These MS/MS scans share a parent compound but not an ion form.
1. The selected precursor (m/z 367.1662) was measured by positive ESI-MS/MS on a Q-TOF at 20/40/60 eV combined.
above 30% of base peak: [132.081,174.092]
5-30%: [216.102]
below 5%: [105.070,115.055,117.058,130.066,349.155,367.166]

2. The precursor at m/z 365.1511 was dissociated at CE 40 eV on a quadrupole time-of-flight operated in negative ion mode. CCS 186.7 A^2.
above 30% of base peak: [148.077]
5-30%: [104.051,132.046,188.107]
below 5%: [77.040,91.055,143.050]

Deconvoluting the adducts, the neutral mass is 366.1589 from 367.1662 as [M+H]+; 366.1584 from 365.1511 as [M-H]-.
Formula	C21H22N2O4
Fragments	from the [M+H]+ precursor, 216.102 C13H14NO2+, 174.092 C11H12NO+, 132.081 C9H10N+, 105.070 C8H9+
Smiles	O=C(CC1c2ccccc2CCN1C(C)=O)NCc1cccc(C(=O)O)c1
